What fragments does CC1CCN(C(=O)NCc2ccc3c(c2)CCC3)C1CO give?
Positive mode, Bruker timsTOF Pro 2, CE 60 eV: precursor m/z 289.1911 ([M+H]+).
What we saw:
91.055, int 100 = C7H7+ / 98.097, int 18 = C6H12N+ / 115.055, int 42 = C9H7+ / 116.062, int 68 = C9H8+ / 116.107, int 9 = C6H14NO+ / 128.062, int 9 = C10H8+ / 129.070, int 26 = C10H9+ / 131.086, int 87 = C10H11+
